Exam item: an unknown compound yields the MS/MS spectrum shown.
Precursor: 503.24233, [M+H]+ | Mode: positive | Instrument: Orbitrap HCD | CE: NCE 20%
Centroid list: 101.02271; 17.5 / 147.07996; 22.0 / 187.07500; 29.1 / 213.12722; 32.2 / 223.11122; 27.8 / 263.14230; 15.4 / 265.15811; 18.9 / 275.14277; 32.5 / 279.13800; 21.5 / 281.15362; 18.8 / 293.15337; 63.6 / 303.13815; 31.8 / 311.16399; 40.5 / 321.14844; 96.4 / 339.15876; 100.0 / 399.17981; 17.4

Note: [M+H]+ assumed; M = 503.24233 - 1.0073 = 502.2351 Da.
Candidates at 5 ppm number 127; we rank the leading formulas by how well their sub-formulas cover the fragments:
C22H36FN4O6P -1.2 ppm, 100%
C28H35FO7 -3.2 ppm, 100%
C18H35N10O3PS -0.3 ppm, 97%
C23H36ClFN4O5 -1.5 ppm, 95%
Parsimony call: C28H35FO7 (-3.2 ppm, RDBE 11) beats C22H36FN4O6P, which covers the fragments equally but needs more heteroatom kinds.
Formulas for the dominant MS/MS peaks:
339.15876 C21H23O4+, loss of C7H13FO3
321.14844 C21H21O3+, loss of C7H15FO4
311.16399 C20H23O3+, loss of C8H13FO4
223.11122 C16H15O+, loss of C12H21FO6
213.12722 C15H17O+, loss of C13H19FO6
187.07500 C12H11O2+, loss of C16H25FO5
147.07996 C10H11O+, loss of C18H25FO6
Taken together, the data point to amcinonide (C28H35FO7; CC(=O)OCC(=O)C12OC3(CCCC3)OC1CC1C3CCC4=CC(=O)C=CC4(C)C3(F)C(O)CC12C).
What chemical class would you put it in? Steroids and steroid derivatives / Pregnane steroids
